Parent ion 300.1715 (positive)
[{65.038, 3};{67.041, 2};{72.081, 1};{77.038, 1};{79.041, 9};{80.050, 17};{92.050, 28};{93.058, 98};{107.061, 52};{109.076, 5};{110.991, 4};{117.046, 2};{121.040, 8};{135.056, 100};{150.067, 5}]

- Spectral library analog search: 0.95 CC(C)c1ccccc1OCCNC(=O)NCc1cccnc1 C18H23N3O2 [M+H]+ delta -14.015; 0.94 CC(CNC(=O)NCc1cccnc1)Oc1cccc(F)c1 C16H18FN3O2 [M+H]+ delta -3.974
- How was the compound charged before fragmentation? [M+H]+
- Formula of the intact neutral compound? C17H21N3O2
- MS2 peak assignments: 150.067 C7H8N3O+; 135.056 C7H7N2O+; 109.076 C6H9N2+; 107.061 C6H7N2+; 93.058 C6H7N+; 92.050 C6H6N+; 80.050 C5H6N+; 79.041 C5H5N+
- Structure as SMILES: C(NC(=O)NCC(CC)Oc1ccccc1)c1cccnc1
- Proposed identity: 1-(2-phenoxybutyl)-3-[(pyridin-3-yl)methyl]urea
- MS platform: Bruker timsTOF Pro 2
- Energy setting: 60 eV
- CCS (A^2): 166.3
